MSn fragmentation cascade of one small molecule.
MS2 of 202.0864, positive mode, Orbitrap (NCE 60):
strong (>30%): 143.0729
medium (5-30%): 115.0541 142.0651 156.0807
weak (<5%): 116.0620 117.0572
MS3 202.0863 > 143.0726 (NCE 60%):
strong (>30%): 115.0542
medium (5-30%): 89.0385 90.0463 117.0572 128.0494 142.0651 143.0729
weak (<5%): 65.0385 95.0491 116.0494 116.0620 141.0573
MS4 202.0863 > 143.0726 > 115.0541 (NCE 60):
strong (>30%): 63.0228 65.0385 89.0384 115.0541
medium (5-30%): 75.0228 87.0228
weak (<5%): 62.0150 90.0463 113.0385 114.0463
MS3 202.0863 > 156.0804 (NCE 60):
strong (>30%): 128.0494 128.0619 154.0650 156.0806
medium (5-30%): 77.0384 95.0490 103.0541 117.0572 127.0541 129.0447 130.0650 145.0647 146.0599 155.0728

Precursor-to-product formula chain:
C12H12NO2+ -(C2H3O2)-> C10H9N+ -(CH2N)-> C9H7+
C12H12NO2+ -(CH2O2)-> C11H10N+
Adduct: [M+H]+
Formula: C12H11NO2
Name: 3-(QUINOLIN-3-YL)PROPANOIC ACID
Smiles: c1ccc2cc(CCC(=O)O)cnc2c1
